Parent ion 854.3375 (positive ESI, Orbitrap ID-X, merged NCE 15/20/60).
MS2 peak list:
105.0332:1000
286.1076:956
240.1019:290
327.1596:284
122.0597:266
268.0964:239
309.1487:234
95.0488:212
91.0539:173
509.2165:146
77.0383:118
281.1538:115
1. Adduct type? [M+H]+
2. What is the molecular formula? C47H51NO14
3. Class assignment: Prenol lipids / Diterpenoids
4. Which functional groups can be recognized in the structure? ester; amide; ketone; alcohol; benzene ring
5. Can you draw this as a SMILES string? CC(=O)OC1C(=O)C2(C)C(O)CC3OCC3(OC(C)=O)C2C(OC(=O)c2ccccc2)C2(O)CC(OC(=O)C(O)C(NC(=O)c3ccccc3)c3ccccc3)C(C)=C1C2(C)C
6. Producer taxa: Taxus cuspidata, Taxus baccata and 8 more
